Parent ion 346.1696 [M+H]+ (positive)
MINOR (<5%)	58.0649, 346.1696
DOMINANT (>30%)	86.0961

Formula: C17H23N5OS
Fragments: 86.0961 C5H12N+
Smiles: C(C)C(Oc1ccccc1)c1nn2c(CN(CC)CC)nnc2s1
Name: N-ethyl-N-{[6-(1-phenoxypropyl)[1,2,4]triazolo[3,4-b][1,3,4]thiadiazol-3-yl]methyl}ethanamine
Instrument: Orbitrap ID-X
Collision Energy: NCE 20%
